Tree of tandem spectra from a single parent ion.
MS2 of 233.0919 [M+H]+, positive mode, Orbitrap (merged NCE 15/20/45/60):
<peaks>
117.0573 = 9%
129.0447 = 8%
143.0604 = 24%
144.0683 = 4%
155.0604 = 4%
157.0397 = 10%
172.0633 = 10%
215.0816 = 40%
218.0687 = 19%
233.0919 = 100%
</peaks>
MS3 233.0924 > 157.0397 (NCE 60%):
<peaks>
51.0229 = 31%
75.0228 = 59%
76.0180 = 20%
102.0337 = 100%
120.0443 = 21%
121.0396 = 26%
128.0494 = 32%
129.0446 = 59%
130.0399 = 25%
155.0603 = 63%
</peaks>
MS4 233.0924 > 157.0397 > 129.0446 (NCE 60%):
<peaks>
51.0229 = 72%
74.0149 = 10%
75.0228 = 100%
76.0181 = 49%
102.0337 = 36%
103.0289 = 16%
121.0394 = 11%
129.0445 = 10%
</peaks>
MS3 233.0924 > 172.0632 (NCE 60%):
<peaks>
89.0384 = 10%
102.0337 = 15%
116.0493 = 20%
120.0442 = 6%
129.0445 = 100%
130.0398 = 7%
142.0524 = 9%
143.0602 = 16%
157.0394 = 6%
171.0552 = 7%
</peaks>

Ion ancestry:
C12H13N2O3+ -(C3H8O2)-> C9H5N2O+ -(CO)-> C8H5N2+
C12H13N2O3+ -(C2H5O2)-> C10H8N2O+
formula: C12H12N2O3
name: 1-(2-methoxy-5-methylphenyl)-1H-pyrazole-3-carboxylic acid
smiles: COc1ccc(C)cc1-n1ccc(C(=O)O)n1
